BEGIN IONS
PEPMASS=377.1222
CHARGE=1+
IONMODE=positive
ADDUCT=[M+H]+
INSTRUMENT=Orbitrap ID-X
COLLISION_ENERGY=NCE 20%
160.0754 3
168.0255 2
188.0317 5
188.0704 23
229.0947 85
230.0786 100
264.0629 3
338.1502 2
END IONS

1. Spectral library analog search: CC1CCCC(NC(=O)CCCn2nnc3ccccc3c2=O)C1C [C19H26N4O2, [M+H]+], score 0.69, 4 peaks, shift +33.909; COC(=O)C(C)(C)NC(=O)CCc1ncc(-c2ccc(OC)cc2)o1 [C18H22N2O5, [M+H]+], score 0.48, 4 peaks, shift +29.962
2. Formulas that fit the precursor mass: C18H15F3N4O2 (+0.6 ppm), C19H20O8 (-2.4 ppm), C12H25FN2O6S2 (+3.0 ppm), C23H20O3S (+4.3 ppm); 69 CHNOPSFCl formulas within 5 ppm
3. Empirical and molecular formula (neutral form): C18H15F3N4O2
4. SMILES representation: O=C(CCCn1nnc2ccccc2c1=O)Nc1ccc(C(F)(F)F)cc1
